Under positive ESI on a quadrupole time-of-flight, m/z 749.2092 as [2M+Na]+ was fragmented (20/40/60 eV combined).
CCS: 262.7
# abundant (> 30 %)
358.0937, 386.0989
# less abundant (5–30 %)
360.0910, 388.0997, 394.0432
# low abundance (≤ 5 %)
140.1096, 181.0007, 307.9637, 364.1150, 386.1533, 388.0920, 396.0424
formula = C16H18ClN5O3
smiles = O=C(O)CCC1CCCCN1C(=O)c1ccc(-n2cnnn2)cc1Cl
